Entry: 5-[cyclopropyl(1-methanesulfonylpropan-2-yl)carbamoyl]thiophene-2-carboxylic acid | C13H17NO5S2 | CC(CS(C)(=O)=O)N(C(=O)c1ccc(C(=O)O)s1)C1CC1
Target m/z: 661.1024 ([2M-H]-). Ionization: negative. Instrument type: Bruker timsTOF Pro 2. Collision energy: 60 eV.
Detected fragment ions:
63.962 (38), 78.986 (606), 82.996 (184), 119.016 (80), 124.993 (109), 125.006 (85), 139.993 (29), 166.033 (642), 202.054 (183), 202.984 (60), 286.057 (999)
